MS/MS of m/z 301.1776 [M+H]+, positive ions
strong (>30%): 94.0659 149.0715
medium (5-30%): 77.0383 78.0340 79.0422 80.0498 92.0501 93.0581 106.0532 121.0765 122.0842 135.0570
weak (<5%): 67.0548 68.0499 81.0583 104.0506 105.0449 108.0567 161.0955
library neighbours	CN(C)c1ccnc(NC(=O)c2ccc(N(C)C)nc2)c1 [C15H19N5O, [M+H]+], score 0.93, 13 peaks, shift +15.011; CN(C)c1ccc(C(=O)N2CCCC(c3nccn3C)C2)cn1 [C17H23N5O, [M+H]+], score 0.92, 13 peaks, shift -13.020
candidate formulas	C7H22ClFN10 (+0.6 ppm), C15H20N6O (+1.5 ppm), C14H24F4O2 (-3.1 ppm), C10H20F4N6 (+5.9 ppm); 22 CHNOPSFCl formulas within 10 ppm
formula	C15H20N6O
name	N,N-dimethyl-5-[2-(1H-1,2,4-triazol-3-yl)piperidine-1-carbonyl]pyridin-2-amine
smiles	c1cc(C(=O)N2CCCCC2c2nc[nH]n2)cnc1N(C)C
instrument	Bruker timsTOF Pro 2
collision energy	60 eV
ccs	175.6
